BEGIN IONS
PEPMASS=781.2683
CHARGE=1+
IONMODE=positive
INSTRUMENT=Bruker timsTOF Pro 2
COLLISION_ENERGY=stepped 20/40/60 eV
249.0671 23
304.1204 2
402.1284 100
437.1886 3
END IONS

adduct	[2M+Na]+
formula	C18H25N3O2S2
fragments	249.0671 C10H14N2NaO2S+
smiles	CCC(C)(NS(=O)(=O)c1ccc2c(c1)N(C)CCC2)c1nc(C)cs1
